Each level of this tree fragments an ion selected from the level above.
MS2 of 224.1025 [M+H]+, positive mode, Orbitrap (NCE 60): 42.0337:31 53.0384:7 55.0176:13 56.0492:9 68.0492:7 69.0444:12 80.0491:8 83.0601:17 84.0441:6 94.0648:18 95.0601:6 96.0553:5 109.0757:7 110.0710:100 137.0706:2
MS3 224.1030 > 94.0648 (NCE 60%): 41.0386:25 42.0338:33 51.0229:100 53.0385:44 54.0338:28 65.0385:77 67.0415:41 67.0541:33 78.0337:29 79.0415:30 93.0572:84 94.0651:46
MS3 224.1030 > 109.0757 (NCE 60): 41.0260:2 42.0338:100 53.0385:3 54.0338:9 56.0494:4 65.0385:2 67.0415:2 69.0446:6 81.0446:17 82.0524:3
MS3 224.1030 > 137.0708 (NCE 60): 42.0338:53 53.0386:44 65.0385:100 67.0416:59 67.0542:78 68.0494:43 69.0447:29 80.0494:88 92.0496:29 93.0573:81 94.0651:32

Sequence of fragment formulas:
C10H14N3O3+ -(C3H5NO2)-> C7H9N2O+
formula	C10H13N3O3
name	1-(1-methyl-1H-pyrazol-4-yl)-6-oxopiperidine-3-carboxylic acid
smiles	Cn1cc(N2CC(C(=O)O)CCC2=O)cn1
